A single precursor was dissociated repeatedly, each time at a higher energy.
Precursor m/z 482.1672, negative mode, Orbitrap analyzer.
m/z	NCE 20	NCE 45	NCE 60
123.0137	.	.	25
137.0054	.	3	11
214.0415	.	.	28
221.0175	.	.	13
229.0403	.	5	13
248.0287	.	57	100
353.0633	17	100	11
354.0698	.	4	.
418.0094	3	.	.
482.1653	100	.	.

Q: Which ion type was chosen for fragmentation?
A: [M-H]-
Q: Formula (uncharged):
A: C26H30ClN3O2S
Q: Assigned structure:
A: CCc1cc(C(c2ccc(Cl)cc2)N2CCN(CCO)CC2)c(NC(=O)c2ccccc2)s1
Q: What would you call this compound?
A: N-(3-{(4-chlorophenyl)[4-(2-hydroxyethyl)piperazin-1-yl]methyl}-5-ethylthiophen-2-yl)benzamide
